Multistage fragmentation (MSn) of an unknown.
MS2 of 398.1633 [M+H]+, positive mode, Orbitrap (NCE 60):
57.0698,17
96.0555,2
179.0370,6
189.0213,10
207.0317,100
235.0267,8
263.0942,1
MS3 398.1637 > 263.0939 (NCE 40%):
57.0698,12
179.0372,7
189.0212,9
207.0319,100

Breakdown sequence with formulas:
C22H25ClN3O2+ -(C8H9NO)-> C14H16ClN2O+
Q: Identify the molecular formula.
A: C22H24ClN3O2
Q: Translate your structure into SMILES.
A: Cc1cccc(NC(=O)CCc2nc3cc(Cl)ccc3n(CC(C)C)c2=O)c1
